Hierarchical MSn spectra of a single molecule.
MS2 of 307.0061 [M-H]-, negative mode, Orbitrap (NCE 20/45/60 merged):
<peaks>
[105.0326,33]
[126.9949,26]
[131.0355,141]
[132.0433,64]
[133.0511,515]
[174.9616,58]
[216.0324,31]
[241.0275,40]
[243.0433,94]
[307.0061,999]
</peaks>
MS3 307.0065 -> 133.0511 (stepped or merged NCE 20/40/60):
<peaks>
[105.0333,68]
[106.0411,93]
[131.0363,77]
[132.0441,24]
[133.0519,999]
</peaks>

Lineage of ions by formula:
C12H8ClN4O2S- -(C6H3ClO2S)-> C6H5N4-
FORMULA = C12H9ClN4O2S
NAME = 4-CHLORO-N-{[1,2,4]TRIAZOLO[1,5-A]PYRIDIN-8-YL}BENZENE-1-SULFONAMIDE
SMILES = O=S(=O)(Nc1cccn2ncnc12)c1ccc(Cl)cc1
